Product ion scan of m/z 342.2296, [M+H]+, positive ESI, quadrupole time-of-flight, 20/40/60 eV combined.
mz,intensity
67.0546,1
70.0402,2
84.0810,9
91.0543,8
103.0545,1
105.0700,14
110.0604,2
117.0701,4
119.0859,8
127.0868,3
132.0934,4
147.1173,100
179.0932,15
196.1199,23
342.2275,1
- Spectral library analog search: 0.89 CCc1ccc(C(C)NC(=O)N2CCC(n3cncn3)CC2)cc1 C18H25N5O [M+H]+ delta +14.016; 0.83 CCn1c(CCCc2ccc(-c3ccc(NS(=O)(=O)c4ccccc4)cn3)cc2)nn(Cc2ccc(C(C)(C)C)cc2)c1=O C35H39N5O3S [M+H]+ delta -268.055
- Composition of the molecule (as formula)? C19H27N5O
- Do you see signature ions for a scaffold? 91.0543 = benzyl/tropylium, 84.0810 = tetrahydropyridinium (piperidine type)
- How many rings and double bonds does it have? 9
- Functional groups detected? urea; benzene ring; piperidine
- Library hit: N-{1-[4-(propan-2-yl)phenyl]ethyl}-4-(1H-1,2,4-triazol-1-yl)piperidine-1-carboxamide
- Output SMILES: CC(C)c1ccc(C(C)NC(=O)N2CCC(n3cncn3)CC2)cc1
